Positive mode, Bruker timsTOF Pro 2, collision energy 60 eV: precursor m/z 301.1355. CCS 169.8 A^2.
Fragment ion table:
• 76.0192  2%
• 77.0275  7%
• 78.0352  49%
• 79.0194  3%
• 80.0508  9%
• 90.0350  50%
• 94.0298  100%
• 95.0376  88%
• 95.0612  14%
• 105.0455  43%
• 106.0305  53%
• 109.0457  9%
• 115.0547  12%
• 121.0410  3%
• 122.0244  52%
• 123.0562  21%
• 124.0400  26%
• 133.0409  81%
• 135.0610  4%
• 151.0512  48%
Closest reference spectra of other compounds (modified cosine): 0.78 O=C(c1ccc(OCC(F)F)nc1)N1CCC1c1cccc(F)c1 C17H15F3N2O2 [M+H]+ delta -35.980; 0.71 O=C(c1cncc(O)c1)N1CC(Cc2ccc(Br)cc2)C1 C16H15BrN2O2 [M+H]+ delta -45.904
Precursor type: [M+H]+
What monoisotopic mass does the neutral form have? 300.1274
Formula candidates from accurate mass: C10H17FN8S (+0.4 ppm), C11H23Cl2FN4 (-0.5 ppm), C8H19F2N6O2P (+2.4 ppm), C17H17FN2O2 (+2.7 ppm); 34 CHNOPSFCl formulas within 10 ppm
Top-ranked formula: C17H17FN2O2
Precursor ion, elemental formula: C17H18FN2O2+
Which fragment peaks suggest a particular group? 109.0457 = fluorobenzyl
What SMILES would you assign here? CCOc1ccc(C(=O)N2CCC2c2ccc(F)cc2)cn1
